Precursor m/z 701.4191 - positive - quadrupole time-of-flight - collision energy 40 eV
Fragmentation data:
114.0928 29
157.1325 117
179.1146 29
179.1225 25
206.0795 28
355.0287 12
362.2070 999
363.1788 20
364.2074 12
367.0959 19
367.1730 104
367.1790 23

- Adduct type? [2M+Na]+
- Give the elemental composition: C17H29N3O4
- Annotated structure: CCC(CC)c1cc(C(=O)N(C)CC(O)CN2CCOCC2)on1
